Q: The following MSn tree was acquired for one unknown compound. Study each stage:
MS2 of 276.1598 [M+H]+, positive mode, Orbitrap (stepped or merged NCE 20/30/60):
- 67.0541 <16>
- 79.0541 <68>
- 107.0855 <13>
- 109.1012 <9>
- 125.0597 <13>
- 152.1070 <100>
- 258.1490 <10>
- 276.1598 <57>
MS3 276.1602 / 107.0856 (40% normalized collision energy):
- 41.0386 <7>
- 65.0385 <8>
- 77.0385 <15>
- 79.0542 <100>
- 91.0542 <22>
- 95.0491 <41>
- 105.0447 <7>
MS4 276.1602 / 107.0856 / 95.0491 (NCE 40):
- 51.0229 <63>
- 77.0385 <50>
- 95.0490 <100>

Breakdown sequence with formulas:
C16H22NO3+, minus C8H11NO3 gives C8H11+
Formula	C16H21NO3
Name	(1RS,5SR)-5-[(1RS&,2RS&,4RS&)-bicyclo[2.2.2]oct-5-ene-2-amido]cyclohex-3-ene-1-carboxylic acid
Smiles	O=C(O)C1CC=CC(NC(=O)C2CC3C=CC2CC3)C1
